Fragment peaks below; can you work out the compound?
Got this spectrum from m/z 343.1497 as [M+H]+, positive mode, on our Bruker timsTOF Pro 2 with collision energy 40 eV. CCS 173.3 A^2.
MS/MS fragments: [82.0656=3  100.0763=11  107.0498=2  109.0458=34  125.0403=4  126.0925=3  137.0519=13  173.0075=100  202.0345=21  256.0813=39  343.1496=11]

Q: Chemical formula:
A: C16H23FN2O3S
Q: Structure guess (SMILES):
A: Cc1ccc(F)c(S(=O)(=O)N2CCCC2CN2CCOCC2)c1
